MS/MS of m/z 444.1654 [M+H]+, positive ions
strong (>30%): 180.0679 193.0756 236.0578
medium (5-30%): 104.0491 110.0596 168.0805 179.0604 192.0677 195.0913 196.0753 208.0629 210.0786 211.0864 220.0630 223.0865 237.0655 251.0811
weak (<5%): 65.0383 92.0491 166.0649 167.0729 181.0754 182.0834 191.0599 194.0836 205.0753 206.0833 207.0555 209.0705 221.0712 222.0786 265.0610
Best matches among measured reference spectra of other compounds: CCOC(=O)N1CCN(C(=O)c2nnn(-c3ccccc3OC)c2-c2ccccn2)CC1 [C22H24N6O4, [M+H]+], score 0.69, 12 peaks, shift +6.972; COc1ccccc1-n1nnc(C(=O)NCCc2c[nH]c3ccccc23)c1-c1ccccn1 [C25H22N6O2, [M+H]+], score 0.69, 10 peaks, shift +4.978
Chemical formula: C24H21N5O4
Main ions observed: 110.0596 C6H8NO+; 104.0491 C7H6N+; 65.0383 C5H5+
Write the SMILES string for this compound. CCOC(=O)c1cccc(NC(=O)c2nnn(-c3ccccc3OC)c2-c2ccccn2)c1
Which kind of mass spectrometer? Orbitrap ID-X
CE: NCE 60
